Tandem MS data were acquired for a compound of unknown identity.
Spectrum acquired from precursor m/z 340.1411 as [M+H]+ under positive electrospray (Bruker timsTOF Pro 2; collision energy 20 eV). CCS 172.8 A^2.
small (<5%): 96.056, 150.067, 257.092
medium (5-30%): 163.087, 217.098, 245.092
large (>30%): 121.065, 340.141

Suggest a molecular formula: C17H17N5O3
What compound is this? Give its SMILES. C1C(=O)N(c2cn[nH]c2)CC1c1nc(Cc2ccc(OC)cc2)no1
